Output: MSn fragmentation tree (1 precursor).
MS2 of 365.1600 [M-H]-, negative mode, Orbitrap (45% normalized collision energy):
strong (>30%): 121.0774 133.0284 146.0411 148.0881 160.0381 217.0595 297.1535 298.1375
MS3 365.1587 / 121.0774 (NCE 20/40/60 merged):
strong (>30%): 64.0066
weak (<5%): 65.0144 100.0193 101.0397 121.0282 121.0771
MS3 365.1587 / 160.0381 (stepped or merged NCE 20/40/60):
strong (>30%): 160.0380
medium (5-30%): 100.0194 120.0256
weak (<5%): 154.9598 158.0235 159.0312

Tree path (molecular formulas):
C18H20F3N4O-, minus C11H11F3N2O gives C7H9N2-
FORMULA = C18H21F3N4O
SMILES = CC(C)Cn1ncc(NC(=O)N2CCc3cc(F)ccc3C2)c1C(F)F
